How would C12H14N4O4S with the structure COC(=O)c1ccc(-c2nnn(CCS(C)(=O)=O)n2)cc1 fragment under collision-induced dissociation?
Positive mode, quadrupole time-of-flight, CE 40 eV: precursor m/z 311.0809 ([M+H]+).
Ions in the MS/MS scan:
mz	78.985	80.981	107.017	119.061	145.040	162.055	205.072	231.088
INTENSITY	100	5	27	6	8	24	10	7
ann	CH3O2S+	-	C3H7O2S+	-	-	-	C9H9N4O2+	C11H11N4O2+
CCS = 172.8
